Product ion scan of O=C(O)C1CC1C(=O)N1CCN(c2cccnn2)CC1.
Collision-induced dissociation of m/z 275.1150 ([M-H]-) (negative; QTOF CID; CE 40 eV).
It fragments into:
m/z	Intensität %	Zuordnung
83.050	36	C5H7O-
93.046	13	C5H5N2-
94.042	35	C4H4N3-
108.057	4	C5H6N3-
110.061	100	C6H8NO-
118.041	9	C6H4N3-
120.057	67	C6H6N3-
160.051	2	C8H6N3O-
162.066	7	C8H8N3O-
163.098	5	C8H11N4-
CCS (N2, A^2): 167.4
